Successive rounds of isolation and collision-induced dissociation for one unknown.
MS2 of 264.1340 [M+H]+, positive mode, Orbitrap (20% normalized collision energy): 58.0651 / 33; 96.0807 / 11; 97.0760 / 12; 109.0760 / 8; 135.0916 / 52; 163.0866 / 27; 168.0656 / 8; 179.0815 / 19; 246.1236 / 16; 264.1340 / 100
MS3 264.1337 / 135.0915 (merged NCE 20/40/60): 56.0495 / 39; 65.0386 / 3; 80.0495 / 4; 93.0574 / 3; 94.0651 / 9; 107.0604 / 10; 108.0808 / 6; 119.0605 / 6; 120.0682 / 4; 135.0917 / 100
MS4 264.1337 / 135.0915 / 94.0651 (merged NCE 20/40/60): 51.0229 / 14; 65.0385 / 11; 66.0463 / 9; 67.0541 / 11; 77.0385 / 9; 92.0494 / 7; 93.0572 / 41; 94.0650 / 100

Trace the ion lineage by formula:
C13H18N3O3+, minus C5H7NO3 gives C8H11N2+, minus C2H3N gives C6H8N+
- Formula: C13H17N3O3
- Enter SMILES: Cc1c(C2C(C(=O)O)CC(=O)N2C2CC2)cnn1C
